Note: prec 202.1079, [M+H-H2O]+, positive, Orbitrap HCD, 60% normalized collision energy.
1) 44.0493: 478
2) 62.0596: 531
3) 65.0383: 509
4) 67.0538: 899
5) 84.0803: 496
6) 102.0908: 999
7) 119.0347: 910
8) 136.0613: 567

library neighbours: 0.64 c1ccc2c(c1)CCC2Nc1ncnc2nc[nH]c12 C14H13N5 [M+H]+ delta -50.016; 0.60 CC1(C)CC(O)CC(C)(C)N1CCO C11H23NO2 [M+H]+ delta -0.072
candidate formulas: C10H21NS2 (-1.6 ppm), C5H13F4N5 (+2.2 ppm), C9H17NO5 (+2.4 ppm), C10H13N5O (-3.8 ppm)
formula: C10H13N5O
class: Organoheterocyclic compounds > Imidazopyrimidines
np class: Alkaloids > Pseudoalkaloids > Purine alkaloids
groups: alcohol; imidazole; pyrimidine
smiles: c1(NCC=C(C)CO)ncnc2nc[nH]c12
name: trans-Zeatin
